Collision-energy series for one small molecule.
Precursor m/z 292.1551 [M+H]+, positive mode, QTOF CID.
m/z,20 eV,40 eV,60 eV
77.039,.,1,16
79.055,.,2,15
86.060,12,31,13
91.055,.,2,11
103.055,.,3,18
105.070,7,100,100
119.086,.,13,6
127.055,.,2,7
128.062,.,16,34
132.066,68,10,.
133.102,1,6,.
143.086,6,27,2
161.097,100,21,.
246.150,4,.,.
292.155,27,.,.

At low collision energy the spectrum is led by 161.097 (C11H13O+); at high energy, 105.070 (C8H9+) takes over.
Fragments	161.097 C11H13O+; 143.086 C11H11+; 132.066 C5H10NO3+; 128.062 C10H8+; 119.086 C9H11+; 105.070 C8H9+; 103.055 C8H7+; 91.055 C7H7+
Formula	C16H21NO4
Smiles	Cc1ccc(CCCC(=O)N2CCOC(C(=O)O)C2)cc1
Name	4-[4-(4-methylphenyl)butanoyl]morpholine-2-carboxylic acid
